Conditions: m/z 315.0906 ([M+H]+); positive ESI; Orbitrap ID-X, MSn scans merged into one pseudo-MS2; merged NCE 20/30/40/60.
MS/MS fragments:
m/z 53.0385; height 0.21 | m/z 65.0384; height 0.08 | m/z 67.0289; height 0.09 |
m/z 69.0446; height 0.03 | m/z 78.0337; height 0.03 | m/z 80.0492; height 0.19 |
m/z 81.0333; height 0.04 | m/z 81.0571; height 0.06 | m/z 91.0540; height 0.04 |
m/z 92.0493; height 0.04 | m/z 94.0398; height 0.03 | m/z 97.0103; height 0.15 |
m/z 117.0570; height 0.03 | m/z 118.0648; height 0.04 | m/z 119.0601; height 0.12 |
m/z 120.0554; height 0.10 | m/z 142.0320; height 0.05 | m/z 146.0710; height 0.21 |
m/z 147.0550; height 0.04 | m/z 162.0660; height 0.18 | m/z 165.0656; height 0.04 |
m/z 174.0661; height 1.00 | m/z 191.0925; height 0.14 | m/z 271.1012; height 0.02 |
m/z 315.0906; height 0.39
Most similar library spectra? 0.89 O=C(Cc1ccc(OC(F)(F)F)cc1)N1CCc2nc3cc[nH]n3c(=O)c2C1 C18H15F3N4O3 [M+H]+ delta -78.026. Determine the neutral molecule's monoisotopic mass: 314.0837. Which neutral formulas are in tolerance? C15H14N4O2S (-1.3 ppm), C23H10N2 (-3.4 ppm), C11H17ClF2N2O4 (-3.7 ppm); 30 CHNOPSFCl formulas within 5 ppm. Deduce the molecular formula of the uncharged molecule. C15H14N4O2S. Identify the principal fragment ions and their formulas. 174.0661 C9H8N3O+; 162.0660 C8H8N3O+; 146.0710 C8H8N3+; 97.0103 C5H5S+; 80.0492 C5H6N+. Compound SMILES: O=C(Cc1cccs1)N1CCc2nc3cc[nH]n3c(=O)c2C1.
